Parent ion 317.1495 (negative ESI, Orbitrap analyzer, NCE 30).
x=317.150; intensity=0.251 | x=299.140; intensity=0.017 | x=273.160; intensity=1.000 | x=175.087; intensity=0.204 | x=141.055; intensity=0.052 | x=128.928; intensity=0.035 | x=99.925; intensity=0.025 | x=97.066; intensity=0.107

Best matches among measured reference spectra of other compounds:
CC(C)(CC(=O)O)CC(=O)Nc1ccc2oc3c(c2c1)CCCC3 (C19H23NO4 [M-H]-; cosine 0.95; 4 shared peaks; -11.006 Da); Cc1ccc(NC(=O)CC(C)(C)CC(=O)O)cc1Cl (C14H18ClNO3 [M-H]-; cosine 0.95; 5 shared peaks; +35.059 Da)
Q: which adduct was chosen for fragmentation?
[M-H]-
Possible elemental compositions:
C14H26ClF3O2 (-1.8 ppm), C8H21F3N8S (+1.8 ppm), C16H25F2O2P (+2.4 ppm), C17H22N2O4 (-3.7 ppm), C8H24FN6O4P (-4.1 ppm); 17 CHNOPSFCl formulas within 5 ppm
Formula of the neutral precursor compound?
C17H22N2O4
Assigned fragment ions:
273.160 C16H21N2O2-; 175.087 C10H11N2O-; 141.055 C7H9O3-; 97.066 C6H9O-
What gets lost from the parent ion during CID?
CO2 (carbon dioxide) to 273.160
What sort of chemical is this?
Organoheterocyclic compounds / Indoles and derivatives
Q: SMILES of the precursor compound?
CC(=O)N1CCc2cc(NC(=O)CC(C)(C)CC(=O)O)ccc21
Annotated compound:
5-[(1-acetyl-2,3-dihydro-1H-indol-5-yl)amino]-3,3-dimethyl-5-oxopentanoic acid
